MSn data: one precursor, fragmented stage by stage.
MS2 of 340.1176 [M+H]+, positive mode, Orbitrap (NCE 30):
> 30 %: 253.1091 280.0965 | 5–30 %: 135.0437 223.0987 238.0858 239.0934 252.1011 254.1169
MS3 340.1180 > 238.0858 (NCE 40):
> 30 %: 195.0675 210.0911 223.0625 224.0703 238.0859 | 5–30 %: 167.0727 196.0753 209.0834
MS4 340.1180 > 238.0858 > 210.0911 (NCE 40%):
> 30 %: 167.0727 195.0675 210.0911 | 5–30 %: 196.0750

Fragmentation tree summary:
C19H18NO5+ -(C4H6O3)-> C15H12NO2+ -(CO)-> C14H12NO+
1. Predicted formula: C19H17NO5
2. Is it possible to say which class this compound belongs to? Anisoles
3. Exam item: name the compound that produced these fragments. mofezolac
4. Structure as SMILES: COc1ccc(-c2noc(CC(=O)O)c2-c2ccc(OC)cc2)cc1
